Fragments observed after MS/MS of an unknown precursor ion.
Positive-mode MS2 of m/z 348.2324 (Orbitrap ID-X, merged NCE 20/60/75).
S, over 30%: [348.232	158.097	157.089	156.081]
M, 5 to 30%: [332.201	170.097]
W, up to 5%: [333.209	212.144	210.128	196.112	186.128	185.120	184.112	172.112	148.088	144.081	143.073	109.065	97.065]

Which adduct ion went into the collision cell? [M+H]+
MolecularFormula: C24H29NO
What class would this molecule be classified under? Steroids and steroid derivatives / Androstane steroids
Which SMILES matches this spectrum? CC12CCC(=O)C=C1CCC1C2CCC2(C)C(c3cccnc3)=CCC12
